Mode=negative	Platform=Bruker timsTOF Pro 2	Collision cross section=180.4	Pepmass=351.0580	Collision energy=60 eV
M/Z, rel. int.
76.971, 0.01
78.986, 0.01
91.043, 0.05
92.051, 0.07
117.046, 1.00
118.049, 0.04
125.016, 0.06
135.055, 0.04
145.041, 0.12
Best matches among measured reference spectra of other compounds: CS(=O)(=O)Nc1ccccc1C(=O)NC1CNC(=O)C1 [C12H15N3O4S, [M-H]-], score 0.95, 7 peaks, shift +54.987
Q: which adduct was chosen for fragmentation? [M-H]-
Which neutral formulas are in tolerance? C16H17ClN2O3S (+1.2 ppm), C12H16ClF2N4O2P (-4.2 ppm), C11H11F3N4O6 (+6.3 ppm), C9H22ClN2O6PS (+8.0 ppm); 138 CHNOPSFCl formulas within 10 ppm
MolecularFormula: C16H17ClN2O3S
Fragment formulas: 145.041 C8H5N2O-, 135.055 C7H7N2O-, 125.016 C7H6Cl-, 117.046 C7H5N2-, 92.051 C6H6N-, 91.043 C6H5N-
Candidate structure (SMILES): c1ccc(C(=O)NCCc2ccc(Cl)cc2)c(NS(C)(=O)=O)c1
